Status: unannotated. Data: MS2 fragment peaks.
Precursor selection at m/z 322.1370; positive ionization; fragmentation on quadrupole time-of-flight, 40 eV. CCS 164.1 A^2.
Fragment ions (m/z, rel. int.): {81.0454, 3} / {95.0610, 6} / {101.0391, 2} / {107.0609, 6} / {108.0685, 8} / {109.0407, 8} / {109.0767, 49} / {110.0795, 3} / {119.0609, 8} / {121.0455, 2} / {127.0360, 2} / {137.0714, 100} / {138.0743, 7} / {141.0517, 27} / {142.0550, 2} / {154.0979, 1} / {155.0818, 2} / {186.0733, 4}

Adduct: [M+H]+
Neutral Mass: 321.1289
Fragments: 141.0517 C8H7F2+; 137.0714 C7H9N2O+; 119.0609 C7H7N2+; 108.0685 C6H8N2+; 107.0609 C6H7N2+
Formula: C16H17F2N3O2
Rdbe: 9
Smiles: O=C(CCc1cccc(F)c1F)NC1(c2ncc[nH]2)CCOC1
